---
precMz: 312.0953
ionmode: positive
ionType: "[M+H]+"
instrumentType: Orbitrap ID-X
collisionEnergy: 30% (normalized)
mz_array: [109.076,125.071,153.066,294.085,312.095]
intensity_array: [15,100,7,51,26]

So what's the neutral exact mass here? 311.0882
Which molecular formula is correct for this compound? C14H12F3N3O2
Assign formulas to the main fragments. 294.085 C14H11F3N3O+; 109.076 C6H9N2+
Characteristic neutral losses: H2O (water) to 294.085
Top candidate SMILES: Cc1cc(C)nc(C(=O)Nc2ccc(OC(F)(F)F)cc2)n1
